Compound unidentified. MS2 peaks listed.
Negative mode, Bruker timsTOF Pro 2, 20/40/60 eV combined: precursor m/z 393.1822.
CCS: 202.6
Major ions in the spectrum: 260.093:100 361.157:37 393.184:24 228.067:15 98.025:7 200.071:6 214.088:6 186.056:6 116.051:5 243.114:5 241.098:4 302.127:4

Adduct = [M-H]-
Neutral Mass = 394.1893
Precursor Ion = C23H25N2O4-
Fragments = 361.157 C22H21N2O3-; 260.093 C14H14NO4-; 228.067 C13H10NO3-; 200.071 C12H10NO2-; 98.025 C4H4NO2-
Neutral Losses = CH4O (methanol) to 361.157
Formula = C23H26N2O4
Rdbe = 12
Groups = ester; amide; lactam; methoxy; benzene ring
Smiles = COC(=O)C(Cc1ccccc1)NC(=O)C1CC(=O)N(c2cccc(C)c2C)C1
